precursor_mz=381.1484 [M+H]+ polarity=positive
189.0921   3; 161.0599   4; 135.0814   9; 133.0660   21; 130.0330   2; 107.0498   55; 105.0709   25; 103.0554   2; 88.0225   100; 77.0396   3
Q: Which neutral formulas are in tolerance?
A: C18H24N2O5S (+1.4 ppm), C16H18F6N4 (-6.4 ppm), C21H18F2N4O (-9.8 ppm); 120 CHNOPSFCl formulas within 10 ppm
Q: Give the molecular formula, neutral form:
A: C18H24N2O5S
Q: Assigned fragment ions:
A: 189.0921 C12H13O2+; 161.0599 C10H9O2+; 135.0814 C9H11O+; 133.0660 C9H9O+; 107.0498 C7H7O+; 105.0709 C8H9+; 88.0225 C3H6NS+
Q: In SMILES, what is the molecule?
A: CCOc1ccc(CC(CNC(=O)C2CSCN2C(C)=O)C(=O)O)cc1
Q: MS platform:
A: Bruker timsTOF Pro 2
Q: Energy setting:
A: 60 eV
Q: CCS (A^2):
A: 179.9
